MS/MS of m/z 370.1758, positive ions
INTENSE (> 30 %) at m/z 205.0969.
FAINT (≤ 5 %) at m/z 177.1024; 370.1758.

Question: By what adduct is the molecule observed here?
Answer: [M+H]+
Question: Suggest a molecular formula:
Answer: C20H23N3O4
Question: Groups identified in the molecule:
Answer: carboxylic acid; amide; benzene ring
Question: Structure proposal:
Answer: c1ccc(CC(NC(=O)Cn2nc3c(cc2=O)CCCCC3)C(=O)O)cc1
Question: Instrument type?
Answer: Orbitrap ID-X
Question: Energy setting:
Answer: NCE 15%
